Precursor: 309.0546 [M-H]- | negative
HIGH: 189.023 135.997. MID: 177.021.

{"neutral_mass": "310.0621", "candidate_formulas": "C16H11ClN4O (-0.8 ppm), C13H14N2O5S (-1.5 ppm), C8H13Cl2FN8 (-1.8 ppm); 78 CHNOPSFCl formulas within 10 ppm", "formula": "C16H11ClN4O", "precursor_ion": "C16H10ClN4O-", "fragments": "189.023 C10H6ClN2-", "rdbe": "13", "smiles": "O=C(Nc1cccnc1)c1ccnc(-c2ccc(Cl)cc2)n1", "instrument": "Bruker timsTOF Pro 2", "collision_energy": "40 eV", "ccs": "174.3"}
